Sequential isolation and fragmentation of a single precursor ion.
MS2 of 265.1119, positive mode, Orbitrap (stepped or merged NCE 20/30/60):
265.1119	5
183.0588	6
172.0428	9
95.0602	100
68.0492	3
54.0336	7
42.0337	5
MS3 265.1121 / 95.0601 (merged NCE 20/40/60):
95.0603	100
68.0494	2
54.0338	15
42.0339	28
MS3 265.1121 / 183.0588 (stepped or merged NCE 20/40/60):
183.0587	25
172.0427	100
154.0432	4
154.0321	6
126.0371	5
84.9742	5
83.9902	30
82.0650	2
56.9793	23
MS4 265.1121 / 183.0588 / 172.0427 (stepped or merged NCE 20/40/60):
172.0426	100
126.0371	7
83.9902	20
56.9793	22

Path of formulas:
C12H17N4OS+, minus C7H10N2OS gives C5H7N2+
C12H17N4OS+, minus C4H6N2 gives C8H11N2OS+
What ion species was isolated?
[M+H]+
What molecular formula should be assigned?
C12H16N4OS
Translate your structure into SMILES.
CC(C)c1nc(C(=O)NCc2cnn(C)c2)cs1
Compound:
N-[(1-methyl-1H-pyrazol-4-yl)methyl]-2-(propan-2-yl)-1,3-thiazole-4-carboxamide
